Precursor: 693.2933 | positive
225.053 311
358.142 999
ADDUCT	[2M+Na]+
FORMULA	C21H21NO3
FRAGMENTS	358.142 C21H21NNaO3+, 225.053 C12H10NaO3+
SMILES	O=C(CC1(C(=O)O)Cc2ccccc2C1)Nc1ccc2c(c1)CCC2
INSTRUMENT	Bruker timsTOF Pro 2
COLLISION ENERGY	40 eV
CCS	263.3
